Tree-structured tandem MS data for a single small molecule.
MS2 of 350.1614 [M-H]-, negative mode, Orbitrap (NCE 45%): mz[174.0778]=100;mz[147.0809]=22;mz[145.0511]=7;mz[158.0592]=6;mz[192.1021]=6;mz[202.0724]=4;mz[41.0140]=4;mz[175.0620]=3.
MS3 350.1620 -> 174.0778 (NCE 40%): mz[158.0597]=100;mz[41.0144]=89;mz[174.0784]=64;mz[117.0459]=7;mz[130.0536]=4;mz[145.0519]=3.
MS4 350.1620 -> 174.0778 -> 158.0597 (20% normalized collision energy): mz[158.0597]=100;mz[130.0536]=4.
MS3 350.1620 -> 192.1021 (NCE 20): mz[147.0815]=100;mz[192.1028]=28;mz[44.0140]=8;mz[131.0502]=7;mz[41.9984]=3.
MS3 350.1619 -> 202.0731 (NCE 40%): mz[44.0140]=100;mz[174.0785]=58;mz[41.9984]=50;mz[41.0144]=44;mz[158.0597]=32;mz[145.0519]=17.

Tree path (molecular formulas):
C19H20N5O2- -(C11H12O2)-> C8H8N5- -(H2N)-> C8H6N4-
C19H20N5O2- -(C8H6N4)-> C11H14NO2-
C19H20N5O2- -(C10H12O)-> C9H8N5O-
{"formula": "C19H21N5O2", "smiles": "CC(O)(CCc1ccccc1)C(=O)NCc1nc(-c2ccccn2)n[nH]1"}
